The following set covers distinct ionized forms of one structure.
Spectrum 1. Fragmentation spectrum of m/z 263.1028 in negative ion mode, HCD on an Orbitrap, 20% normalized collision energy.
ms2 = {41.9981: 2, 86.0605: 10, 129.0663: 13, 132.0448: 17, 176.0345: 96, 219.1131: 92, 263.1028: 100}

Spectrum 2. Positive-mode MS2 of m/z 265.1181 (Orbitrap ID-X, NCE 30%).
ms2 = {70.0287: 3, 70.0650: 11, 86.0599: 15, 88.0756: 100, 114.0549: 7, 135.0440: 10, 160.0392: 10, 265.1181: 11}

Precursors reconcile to 264.1101 from 263.1028 as [M-H]-, 264.1108 from 265.1181 as [M+H]+.
FORMULA: C13H16N2O4
FRAGMENTS: from the [M+H]+ precursor, 160.0392 C9H6NO2+; 135.0440 C8H7O2+; 88.0756 C4H10NO+; 86.0599 C4H8NO+; 70.0650 C4H8N+
SMILES: O=C(O)c1cccc(CNC(=O)N2CCOCC2)c1
